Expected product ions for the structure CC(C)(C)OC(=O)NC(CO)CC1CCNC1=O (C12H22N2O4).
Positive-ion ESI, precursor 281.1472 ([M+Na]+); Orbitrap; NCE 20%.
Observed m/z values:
- LARGE [over 30%]: 181.0947 [C7H14N2NaO2+]
- MEDIUM [5 to 30%]: 69.0697 [C5H9+] 225.0843 [C8H14N2NaO4+] 281.1472 [C12H22N2NaO4+]
